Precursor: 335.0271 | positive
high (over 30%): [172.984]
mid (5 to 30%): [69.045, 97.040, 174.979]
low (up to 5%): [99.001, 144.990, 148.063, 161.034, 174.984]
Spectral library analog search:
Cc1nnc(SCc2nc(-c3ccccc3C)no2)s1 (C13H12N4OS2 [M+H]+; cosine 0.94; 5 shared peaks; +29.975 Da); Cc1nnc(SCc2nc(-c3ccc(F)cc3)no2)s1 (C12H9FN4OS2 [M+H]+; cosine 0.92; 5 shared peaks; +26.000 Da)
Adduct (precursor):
[M+H]+
MolecularFormula:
C13H10N4O3S2
Propose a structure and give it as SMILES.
o1nc(-c2ccc3c(c2)OCO3)nc1CSc1nnc(C)s1
Instrument:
Bruker timsTOF Pro 2
CE:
stepped 20/40/60 eV
Collision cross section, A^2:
172.9
